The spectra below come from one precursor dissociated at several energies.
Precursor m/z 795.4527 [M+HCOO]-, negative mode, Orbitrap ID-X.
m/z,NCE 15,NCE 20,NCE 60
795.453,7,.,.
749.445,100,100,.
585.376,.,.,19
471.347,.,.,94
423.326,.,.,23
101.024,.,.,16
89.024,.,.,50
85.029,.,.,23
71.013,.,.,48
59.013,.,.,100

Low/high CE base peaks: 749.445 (C41H65O12-) / 59.013 (C2H3O2-).
1. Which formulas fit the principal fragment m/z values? 749.445 C41H65O12-; 471.347 C30H47O4-; 423.326 C29H43O2-; 101.024 C4H5O3-; 89.024 C3H5O3-; 85.029 C4H5O2-; 71.013 C3H3O2-; 59.013 C2H3O2-
2. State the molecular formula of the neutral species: C41H66O12
3. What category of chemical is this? Triterpenoids
4. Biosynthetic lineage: Terpenoids; Triterpenoids; Oleanane triterpenoids
5. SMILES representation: CC1OC(OC2C(OC3CCC4(C)C(CCC5(C)C4CC=C4C6CC(C)(C)CCC6(C(=O)O)CCC45C)C3(C)CO)OCC(O)C2O)C(O)C(O)C1O
6. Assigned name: alpha-Hederin
